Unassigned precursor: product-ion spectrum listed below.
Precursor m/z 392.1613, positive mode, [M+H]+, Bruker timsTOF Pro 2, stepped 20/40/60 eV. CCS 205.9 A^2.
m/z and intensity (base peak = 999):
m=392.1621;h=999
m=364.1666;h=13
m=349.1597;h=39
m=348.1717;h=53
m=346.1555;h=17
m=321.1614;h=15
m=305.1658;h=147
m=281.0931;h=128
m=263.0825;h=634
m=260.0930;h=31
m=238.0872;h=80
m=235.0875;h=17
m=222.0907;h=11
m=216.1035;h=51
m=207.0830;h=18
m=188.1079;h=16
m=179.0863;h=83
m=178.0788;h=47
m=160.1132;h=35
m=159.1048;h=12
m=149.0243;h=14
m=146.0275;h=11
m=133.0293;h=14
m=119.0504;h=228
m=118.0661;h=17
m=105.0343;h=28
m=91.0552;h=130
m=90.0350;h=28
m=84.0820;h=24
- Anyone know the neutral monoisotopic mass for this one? 391.1532
- Formula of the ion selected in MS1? C22H22N3O4+
- Which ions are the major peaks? 348.1717 C21H22N3O2+, 263.0825 C16H11N2O2+, 91.0552 C7H7+
- What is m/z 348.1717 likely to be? C21H22N3O2+
- Which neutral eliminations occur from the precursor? CO2 (carbon dioxide) to 348.1717
- Motif-indicating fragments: 105.0343 = benzoyl, 84.0820 = tetrahydropyridinium (piperidine type)
- Empirical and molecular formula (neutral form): C22H21N3O4
- Rings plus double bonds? 14
- Structural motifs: carboxylic acid, amide, benzene ring, piperidine
- SMILES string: Cc1ccc(-c2nnc(-c3ccc(C(=O)N4CCCCC4C(=O)O)cc3)o2)cc1
